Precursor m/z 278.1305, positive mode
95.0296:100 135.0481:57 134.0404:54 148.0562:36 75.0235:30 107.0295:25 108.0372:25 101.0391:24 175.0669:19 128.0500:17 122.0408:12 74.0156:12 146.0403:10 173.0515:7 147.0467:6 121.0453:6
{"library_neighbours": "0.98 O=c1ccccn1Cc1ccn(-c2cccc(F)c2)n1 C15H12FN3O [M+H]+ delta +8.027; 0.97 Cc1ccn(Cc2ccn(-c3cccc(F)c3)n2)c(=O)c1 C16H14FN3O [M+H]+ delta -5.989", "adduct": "[M+H]+", "neutral_mass": "277.1227", "formula": "C14H16FN3O2", "fragments": "175.0669 C10H8FN2+, 146.0403 C9H5FN+, 128.0500 C9H6N+, 95.0296 C6H4F+, 75.0235 C6H3+", "smiles": "CN(CCC(=O)O)Cc1ccn(-c2cccc(F)c2)n1", "name": "3-({[1-(3-fluorophenyl)-1H-pyrazol-3-yl]methyl}(methyl)amino)propanoic acid", "instrument": "Bruker timsTOF Pro 2", "collision_energy": "60 eV", "ccs": "165.1"}
